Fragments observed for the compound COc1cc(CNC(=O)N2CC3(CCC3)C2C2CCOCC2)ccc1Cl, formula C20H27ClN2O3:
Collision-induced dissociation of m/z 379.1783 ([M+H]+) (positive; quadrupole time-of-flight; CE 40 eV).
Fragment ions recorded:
79.0548 <9> [C6H7+]
81.0707 <5> [C6H9+]
83.0500 <10> [C5H7O+]
91.0548 <11> [C7H7+]
93.0704 <17> [C7H9+]
95.0861 <5> [C7H11+]
105.0704 <9> [C8H9+]
119.0864 <8> [C9H11+]
121.1017 <10> [C9H13+]
125.0161 <5> [C7H6Cl+]
155.0265 <100> [C8H8ClO+]
182.1548 <9> [C11H20NO+]
CCS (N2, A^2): 195.2
